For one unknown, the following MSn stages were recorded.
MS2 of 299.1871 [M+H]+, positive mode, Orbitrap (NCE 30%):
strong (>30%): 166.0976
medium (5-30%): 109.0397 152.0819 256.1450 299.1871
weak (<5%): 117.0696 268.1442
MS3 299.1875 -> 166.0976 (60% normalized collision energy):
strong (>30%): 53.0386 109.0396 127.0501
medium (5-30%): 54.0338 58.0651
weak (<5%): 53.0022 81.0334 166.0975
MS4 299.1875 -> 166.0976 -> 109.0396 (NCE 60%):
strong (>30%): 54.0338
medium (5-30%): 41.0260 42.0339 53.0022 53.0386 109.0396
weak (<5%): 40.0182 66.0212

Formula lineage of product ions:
C17H23N4O+ -(C9H11N)-> C8H12N3O+ -(C3H7N)-> C5H5N2O+
formula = C17H22N4O
smiles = Cc1cc(C(=O)N2CCN(C)C(Cc3ccccc3)C2)n[nH]1
